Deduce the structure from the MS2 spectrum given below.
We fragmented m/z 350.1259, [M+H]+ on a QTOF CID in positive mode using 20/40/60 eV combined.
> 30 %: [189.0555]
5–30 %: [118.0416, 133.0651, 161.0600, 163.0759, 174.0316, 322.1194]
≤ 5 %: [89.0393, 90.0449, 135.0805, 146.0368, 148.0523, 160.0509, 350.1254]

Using [M+H]+, the arithmetic 350.1259 - 1.0073 gives 349.1186 Da for M.
Even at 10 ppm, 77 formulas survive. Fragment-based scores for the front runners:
C15H16FN5O4 0.0 ppm, 100%
C16H20N3O4P -1.5 ppm, 100%
C17H20ClN3O3 -2.0 ppm, 100%
C18H15N5O3 +3.2 ppm, 100%
Tied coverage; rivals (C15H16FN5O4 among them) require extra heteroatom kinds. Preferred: C18H15N5O3, +3.2 ppm, RDBE 14.
Proposed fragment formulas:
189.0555 C11H9O3+, loss of C7H7N5
163.0759 C10H11O2+, loss of C8H5N5O
161.0600 C10H9O2+, loss of C8H7N5O
133.0651 C9H9O+, loss of C9H7N5O2
Fragment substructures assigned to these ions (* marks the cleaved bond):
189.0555 *C(=O)c1c(C)oc2ccc(OC)cc12
163.0759 *c1c(C)oc2ccc(OC)cc12
161.0600 *c1c(C)oc2ccc(OC)cc12
133.0651 *c1ccc2oc(C)c(*)c2c1
Note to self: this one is COc1ccc2oc(C)c(C(=O)Nc3cccc(-c4nnn[nH]4)c3)c2c1, C18H15N5O3.
